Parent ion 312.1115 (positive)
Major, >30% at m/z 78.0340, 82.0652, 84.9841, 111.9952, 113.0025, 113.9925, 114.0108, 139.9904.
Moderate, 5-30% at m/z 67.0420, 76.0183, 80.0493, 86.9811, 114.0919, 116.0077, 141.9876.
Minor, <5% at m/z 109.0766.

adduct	[M+H]+
formula	C14H18ClN3O3
precursor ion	C14H19ClN3O3+
groups	amide; methoxy; pyridine; pyrrolidine; aryl chloride
smiles	CNC(=O)C1(COC)CCCN1C(=O)c1ccncc1Cl
instrument	Bruker timsTOF Pro 2
collision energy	60 eV
ccs	173.3
